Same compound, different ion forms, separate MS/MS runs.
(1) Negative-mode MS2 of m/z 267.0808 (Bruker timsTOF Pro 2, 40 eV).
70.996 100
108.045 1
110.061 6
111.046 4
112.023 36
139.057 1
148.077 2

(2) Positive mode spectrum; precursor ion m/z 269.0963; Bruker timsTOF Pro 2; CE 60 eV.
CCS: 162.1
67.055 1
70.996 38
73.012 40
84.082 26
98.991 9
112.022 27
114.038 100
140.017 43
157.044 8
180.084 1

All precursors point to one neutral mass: 268.0881 from 267.0808 as [M-H]-, 268.0890 from 269.0963 as [M+H]+.
Q: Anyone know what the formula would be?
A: C12H16N2O3S
Q: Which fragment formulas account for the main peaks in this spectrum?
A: from the [M+H]+ precursor, 157.044 C6H9N2OS+, 140.017 C6H6NOS+, 114.038 C5H8NS+, 112.022 C5H6NS+, 84.082 C5H10N+
Q: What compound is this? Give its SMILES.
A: Cc1nc(C)c(C(=O)NC2(C(=O)O)CCCC2)s1
